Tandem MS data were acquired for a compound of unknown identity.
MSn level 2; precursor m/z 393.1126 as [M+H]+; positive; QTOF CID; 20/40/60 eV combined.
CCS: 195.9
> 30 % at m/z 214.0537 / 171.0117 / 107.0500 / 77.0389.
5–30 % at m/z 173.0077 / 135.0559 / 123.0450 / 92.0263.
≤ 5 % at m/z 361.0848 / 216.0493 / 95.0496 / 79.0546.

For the [M+H]+ case the neutral comes to 393.1126 - 1.0073 = 392.1053 Da.
Accurate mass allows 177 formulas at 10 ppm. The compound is C18H20N2O6S (+2.8 ppm, 10 rings plus double bonds).
Annotated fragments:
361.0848 C17H17N2O5S+, loss of methanol (CH4O)
214.0537 C9H12NO3S+, loss of C9H9NO3
171.0117 C7H7O3S+, loss of C11H14N2O3
123.0450 C7H7O2+, loss of C11H14N2O4S
107.0500 C7H7O+, loss of C11H14N2O5S
92.0263 C6H4O+, loss of C12H17N2O5S
77.0389 C6H5+, loss of C12H16N2O6S; phenyl
What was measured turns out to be COC(=O)c1ccc(NC(=O)CN(C)S(=O)(=O)c2ccc(OC)cc2)cc1, i.e. C18H20N2O6S.
